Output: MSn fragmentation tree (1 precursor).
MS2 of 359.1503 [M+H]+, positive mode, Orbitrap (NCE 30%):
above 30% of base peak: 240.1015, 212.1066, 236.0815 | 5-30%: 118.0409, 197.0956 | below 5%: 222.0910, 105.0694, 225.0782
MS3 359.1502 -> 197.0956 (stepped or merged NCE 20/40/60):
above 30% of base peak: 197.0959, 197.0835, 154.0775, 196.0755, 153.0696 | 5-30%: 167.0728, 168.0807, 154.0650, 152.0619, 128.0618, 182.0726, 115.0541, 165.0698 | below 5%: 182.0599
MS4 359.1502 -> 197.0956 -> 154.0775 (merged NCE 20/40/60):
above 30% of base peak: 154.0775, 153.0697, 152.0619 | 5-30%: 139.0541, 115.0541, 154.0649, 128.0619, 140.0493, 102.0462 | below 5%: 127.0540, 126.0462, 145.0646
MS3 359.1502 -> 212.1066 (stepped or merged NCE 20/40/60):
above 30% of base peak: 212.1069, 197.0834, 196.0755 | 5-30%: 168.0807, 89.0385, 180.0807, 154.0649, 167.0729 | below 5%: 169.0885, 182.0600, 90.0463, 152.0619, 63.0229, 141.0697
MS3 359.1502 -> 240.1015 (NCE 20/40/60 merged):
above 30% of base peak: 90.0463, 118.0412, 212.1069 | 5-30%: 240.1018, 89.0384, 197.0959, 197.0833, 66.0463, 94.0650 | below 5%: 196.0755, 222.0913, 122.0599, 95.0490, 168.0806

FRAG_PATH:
C21H19N4O2+ -(C7H5N3O)-> C14H14NO+
C21H19N4O2+ -(C6H5N3)-> C15H14NO2+
- Which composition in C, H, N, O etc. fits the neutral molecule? C21H18N4O2
- In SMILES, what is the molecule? COc1ccccc1NC(=O)c1ccc(Cn2nnc3ccccc32)cc1
